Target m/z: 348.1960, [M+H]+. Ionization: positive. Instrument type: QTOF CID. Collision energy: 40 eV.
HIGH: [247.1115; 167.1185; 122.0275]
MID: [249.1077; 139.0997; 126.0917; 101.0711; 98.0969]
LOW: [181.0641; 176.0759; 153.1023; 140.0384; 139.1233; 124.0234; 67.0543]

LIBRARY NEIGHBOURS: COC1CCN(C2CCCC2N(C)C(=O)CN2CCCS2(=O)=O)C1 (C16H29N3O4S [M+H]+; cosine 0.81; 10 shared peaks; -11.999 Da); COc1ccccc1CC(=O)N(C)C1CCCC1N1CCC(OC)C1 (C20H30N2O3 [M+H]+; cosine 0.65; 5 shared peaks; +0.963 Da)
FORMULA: C15H29N3O4S
SMILES: C1C(OC)CCN1C1CCCC1N(C)C(=O)CN(C)S(C)(=O)=O
NAME: N-[(1R,2S)-2-(3-methoxypyrrolidin-1-yl)cyclopentyl]-N-methyl-2-(N-methylmethanesulfonamido)acetamide
